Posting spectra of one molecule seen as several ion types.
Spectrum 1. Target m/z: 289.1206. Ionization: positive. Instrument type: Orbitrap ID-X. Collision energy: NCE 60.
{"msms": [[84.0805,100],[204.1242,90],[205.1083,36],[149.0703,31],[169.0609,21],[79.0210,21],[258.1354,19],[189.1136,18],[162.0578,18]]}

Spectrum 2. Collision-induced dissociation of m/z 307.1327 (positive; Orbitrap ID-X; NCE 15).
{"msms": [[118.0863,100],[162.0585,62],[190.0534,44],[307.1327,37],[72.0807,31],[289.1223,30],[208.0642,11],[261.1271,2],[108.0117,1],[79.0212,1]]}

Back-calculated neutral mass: 306.1239 from 289.1206 as [M+H-H2O]+; 306.1254 from 307.1327 as [M+H]+.
{"formula": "C12H22N2O5S", "fragments": "from the [M+H-H2O]+ precursor, 162.0578 C6H12NO2S+, 149.0703 C8H9N2O+, 84.0805 C5H10N+", "smiles": "CCCN(CC(=O)O)C(=O)C1CCN(S(C)(=O)=O)CC1"}
